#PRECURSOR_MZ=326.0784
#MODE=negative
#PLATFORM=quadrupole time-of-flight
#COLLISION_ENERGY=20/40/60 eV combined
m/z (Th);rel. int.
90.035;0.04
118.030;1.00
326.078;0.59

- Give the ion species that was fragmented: [M-H]-
- What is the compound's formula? C14H15F2N3O2S
- Report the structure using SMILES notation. Oc1ccc(-c2nnc(N3CCC(O)(C(F)F)CC3)s2)cc1
